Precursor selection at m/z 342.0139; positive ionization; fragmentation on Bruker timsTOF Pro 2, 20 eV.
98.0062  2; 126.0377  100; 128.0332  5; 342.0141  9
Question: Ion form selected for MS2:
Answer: [M+H]+
Question: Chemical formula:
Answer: C13H12ClN3O2S2
Question: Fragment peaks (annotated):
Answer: 126.0377 C6H8NS+
Question: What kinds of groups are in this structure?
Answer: nitrile; sulfonamide; benzene ring; thiazole; aryl chloride
Question: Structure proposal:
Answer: CCC(NS(=O)(=O)c1cc(Cl)ccc1C#N)c1nccs1
Question: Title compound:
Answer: 5-chloro-2-cyano-N-[1-(1,3-thiazol-2-yl)propyl]benzene-1-sulfonamide
